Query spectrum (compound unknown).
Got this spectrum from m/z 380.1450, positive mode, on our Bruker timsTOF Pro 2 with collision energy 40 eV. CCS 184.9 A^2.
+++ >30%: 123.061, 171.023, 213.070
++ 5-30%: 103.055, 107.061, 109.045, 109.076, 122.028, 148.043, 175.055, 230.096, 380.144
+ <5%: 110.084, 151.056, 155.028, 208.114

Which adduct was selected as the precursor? [M+H]+. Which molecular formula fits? C18H22FN3O3S. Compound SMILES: Cn1cc(C2CS(=O)(=O)CCCN2C(=O)CCc2ccccc2F)cn1.
